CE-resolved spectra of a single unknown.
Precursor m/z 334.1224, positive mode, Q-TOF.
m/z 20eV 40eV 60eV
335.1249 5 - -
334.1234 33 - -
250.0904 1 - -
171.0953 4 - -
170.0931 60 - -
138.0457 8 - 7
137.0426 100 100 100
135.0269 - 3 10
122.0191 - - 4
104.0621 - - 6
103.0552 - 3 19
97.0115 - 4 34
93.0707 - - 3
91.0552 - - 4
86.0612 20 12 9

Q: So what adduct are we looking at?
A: [M+H]+
Q: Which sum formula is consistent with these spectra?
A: C16H19N3O3S
Q: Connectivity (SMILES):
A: n1oc(C2CC(O)CN2C(=O)C2CCCc3sccc32)nc1C
